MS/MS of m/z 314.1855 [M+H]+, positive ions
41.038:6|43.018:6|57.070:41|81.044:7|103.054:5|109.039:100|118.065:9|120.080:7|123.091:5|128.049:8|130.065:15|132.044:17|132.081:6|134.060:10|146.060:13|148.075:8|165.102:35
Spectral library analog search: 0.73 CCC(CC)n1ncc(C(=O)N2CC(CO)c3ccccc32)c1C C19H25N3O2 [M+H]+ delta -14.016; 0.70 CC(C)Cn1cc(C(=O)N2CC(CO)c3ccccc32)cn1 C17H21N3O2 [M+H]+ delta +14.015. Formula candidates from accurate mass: C8H21F2N9O2 (-1.3 ppm), C18H23N3O2 (-2.6 ppm), C9H25FN7O2P (-2.9 ppm), C12H28ClN3O4 (+4.4 ppm); 12 CHNOPSFCl formulas within 5 ppm. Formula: C18H23N3O2. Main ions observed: 165.102 C9H13N2O+; 109.039 C5H5N2O+; 57.070 C4H9+. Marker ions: 57.070 = butyl cation. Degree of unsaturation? 9. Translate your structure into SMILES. Cn1nc(C(C)(C)C)cc1C(=O)N1CC(CO)c2ccccc21. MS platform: Orbitrap ID-X. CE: NCE 60%.
